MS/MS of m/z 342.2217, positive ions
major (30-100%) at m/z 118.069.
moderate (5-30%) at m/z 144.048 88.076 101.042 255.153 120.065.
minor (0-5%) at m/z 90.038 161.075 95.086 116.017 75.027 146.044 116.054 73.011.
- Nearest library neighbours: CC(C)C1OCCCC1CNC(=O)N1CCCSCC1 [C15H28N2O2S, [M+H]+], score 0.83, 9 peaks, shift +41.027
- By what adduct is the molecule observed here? [M+H]+
- Exact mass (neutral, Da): 341.2137
- Predicted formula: C17H31N3O2S
- Determine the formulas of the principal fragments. 144.048 C6H10NOS+, 118.069 C5H12NS+, 88.076 C4H10NO+
- Elucidated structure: O=C(NCC1(N2CCOCC2)CCCCC1)N1CCCSCC1
- Instrument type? Bruker timsTOF Pro 2
- Energy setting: 40 eV
- Collision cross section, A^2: 178.4
